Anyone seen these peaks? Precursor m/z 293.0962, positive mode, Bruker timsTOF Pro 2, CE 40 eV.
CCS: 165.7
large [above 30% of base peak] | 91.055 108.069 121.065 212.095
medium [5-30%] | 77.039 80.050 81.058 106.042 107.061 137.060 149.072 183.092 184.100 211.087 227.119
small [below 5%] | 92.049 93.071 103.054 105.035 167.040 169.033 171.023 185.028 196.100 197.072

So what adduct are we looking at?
[M+H]+
What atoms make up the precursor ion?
C14H17N2O3S+
Interpret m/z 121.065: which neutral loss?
C6H8N2O2S
Elemental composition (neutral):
C14H16N2O3S
Total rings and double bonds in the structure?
8
Anyone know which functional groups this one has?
methoxy, aniline nitrogen, sulfonamide, benzene ring, pyridine
Any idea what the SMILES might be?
COc1ccc(S(=O)(=O)Nc2ncccc2C)cc1C
